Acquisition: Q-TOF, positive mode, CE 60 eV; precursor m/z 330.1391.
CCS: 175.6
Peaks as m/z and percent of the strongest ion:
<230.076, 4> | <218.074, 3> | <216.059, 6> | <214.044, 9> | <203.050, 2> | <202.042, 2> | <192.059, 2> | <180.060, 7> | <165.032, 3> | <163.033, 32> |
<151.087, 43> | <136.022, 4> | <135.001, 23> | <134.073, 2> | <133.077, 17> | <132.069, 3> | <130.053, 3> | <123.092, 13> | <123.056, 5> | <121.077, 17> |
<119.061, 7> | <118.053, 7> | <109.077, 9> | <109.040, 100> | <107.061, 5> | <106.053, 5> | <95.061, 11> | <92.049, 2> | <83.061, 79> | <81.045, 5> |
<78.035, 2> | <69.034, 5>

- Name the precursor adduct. [M+H]+
- Which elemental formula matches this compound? C16H19N5OS
- Please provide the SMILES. CCc1nc(NC2CCOC2c2nccn2C)c2ccsc2n1
